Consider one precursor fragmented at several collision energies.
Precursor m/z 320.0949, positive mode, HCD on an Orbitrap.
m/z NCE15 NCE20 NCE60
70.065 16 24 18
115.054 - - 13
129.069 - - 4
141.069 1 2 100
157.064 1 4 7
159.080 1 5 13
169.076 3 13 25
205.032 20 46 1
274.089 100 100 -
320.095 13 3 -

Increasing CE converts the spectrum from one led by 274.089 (C15H16NO2S+) to one led by 141.069 (C11H9+).
{"adduct": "[M+H]+", "fragments": "274.089 C15H16NO2S+, 205.032 C11H9O2S+, 141.069 C11H9+, 70.065 C4H8N+", "formula": "C16H17NO4S", "smiles": "Cc1ccc(S(=O)(=O)N2CCCC2C(=O)O)c2ccccc12", "name": "1-[(4-methyl-1-naphthyl)sulfonyl]proline"}
